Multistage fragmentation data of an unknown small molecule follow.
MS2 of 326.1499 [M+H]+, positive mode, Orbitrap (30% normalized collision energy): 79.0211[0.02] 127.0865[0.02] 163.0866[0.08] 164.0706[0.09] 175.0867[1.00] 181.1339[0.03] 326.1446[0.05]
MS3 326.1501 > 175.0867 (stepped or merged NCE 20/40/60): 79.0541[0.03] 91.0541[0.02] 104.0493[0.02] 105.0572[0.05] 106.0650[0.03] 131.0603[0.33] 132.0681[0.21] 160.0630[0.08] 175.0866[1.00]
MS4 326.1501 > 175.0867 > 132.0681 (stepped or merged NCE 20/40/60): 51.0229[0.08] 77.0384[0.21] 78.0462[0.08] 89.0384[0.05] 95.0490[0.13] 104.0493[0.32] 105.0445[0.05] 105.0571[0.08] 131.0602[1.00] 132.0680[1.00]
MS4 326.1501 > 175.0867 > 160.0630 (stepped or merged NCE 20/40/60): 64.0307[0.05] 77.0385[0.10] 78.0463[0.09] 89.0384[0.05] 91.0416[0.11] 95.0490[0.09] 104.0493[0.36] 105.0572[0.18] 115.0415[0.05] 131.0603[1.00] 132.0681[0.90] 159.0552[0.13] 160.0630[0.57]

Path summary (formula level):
C18H20N3O3+ -(C8H9NO2)-> C10H11N2O+ -(C2H3O)-> C8H8N2+
C18H20N3O3+ -(C8H9NO2)-> C10H11N2O+ -(CH3)-> C9H8N2O+
- Proposed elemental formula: C18H19N3O3
- Inferred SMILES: Cc1ccc(C(=O)O)cc1NCc1ccc2c(c1)n(C)c(=O)n2C
